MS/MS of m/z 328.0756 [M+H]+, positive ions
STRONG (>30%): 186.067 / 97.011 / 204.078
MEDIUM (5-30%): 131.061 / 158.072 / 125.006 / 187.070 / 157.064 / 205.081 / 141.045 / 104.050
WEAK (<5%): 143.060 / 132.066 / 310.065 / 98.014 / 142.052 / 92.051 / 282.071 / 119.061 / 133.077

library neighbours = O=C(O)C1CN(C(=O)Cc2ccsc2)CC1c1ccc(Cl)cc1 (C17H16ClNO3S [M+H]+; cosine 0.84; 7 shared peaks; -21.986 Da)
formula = C16H13N3O3S
fragments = 204.078 C10H10N3O2+; 186.067 C10H8N3O+; 158.072 C9H8N3+; 125.006 C6H5OS+; 97.011 C5H5S+
smiles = O=C(Cc1cccs1)Nc1ccccc1-n1ccc(C(=O)O)n1
instrument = Bruker timsTOF Pro 2
collision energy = stepped 20/40/60 eV
ccs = 170.7
